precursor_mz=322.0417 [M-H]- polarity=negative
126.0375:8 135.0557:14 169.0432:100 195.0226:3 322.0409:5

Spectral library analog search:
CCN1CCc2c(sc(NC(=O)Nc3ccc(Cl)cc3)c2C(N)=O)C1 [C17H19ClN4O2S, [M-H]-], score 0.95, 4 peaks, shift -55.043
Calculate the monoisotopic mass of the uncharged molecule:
323.0495
Formula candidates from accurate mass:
C8H15F2NO8S (+1.0 ppm), C10H12F3N5S2 (+1.1 ppm), C14H14ClN3O2S (-1.7 ppm), C8H13ClF3N3O5 (-1.9 ppm); 41 CHNOPSFCl formulas within 5 ppm
Suggest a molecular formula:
C14H14ClN3O2S
Resolved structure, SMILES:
Cc1sc(NC(=O)Nc2ccc(Cl)cc2)c(C(N)=O)c1C
Instrument:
Orbitrap ID-X
Which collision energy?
NCE 15
